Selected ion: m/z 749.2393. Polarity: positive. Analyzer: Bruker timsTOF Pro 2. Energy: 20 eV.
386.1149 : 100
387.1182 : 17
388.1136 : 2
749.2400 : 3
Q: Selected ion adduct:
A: [2M+Na]+
Q: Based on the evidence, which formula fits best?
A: C17H21N3O4S
